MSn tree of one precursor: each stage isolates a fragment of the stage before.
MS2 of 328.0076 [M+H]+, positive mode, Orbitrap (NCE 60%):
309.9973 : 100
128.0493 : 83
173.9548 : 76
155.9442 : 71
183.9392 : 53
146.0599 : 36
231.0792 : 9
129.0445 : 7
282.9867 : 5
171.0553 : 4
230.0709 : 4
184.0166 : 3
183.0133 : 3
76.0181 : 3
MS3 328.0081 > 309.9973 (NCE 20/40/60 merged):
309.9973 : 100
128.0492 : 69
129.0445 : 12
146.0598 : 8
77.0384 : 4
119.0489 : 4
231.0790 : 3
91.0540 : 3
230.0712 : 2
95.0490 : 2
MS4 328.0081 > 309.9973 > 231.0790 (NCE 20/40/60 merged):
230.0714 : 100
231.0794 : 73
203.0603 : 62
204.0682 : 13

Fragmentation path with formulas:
C15H11BrN3O+ -(H2O)-> C15H9BrN3+ -(Br)-> C15H9N3+
1. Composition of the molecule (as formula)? C15H10BrN3O
2. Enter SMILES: O=C(Nc1cccc2cccnc12)c1cncc(Br)c1
